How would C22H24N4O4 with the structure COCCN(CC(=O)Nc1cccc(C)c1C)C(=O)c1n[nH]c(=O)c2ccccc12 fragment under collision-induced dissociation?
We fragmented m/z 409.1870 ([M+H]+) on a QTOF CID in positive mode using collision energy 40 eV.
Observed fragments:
strong (>30%): 173.035 260.103
medium (5-30%): 88.076 145.040 228.077 377.162
weak (<5%): 140.992 200.082 202.062 256.071
